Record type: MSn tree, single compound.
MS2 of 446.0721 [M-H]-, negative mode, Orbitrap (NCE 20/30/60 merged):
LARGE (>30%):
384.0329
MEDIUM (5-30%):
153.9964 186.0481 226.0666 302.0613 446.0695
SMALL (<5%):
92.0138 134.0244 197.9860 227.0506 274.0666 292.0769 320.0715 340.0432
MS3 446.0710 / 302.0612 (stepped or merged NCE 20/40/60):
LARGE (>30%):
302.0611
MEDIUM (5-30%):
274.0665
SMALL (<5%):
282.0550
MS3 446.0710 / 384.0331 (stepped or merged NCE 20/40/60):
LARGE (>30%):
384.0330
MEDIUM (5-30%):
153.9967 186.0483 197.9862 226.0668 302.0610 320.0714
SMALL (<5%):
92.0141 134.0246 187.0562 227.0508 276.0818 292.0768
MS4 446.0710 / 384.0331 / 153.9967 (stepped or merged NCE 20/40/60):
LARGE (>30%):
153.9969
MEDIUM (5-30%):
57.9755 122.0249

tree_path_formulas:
C21H17FNO7S-, minus C2H6O2 gives C19H11FNO5S-, minus C13H7FO3 gives C6H4NO2S-
1. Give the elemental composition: C21H18FNO7S
2. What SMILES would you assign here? O=C(OCCO)c1ccc(NS(=O)(=O)c2cccc(-c3cc(F)ccc3O)c2)cc1O
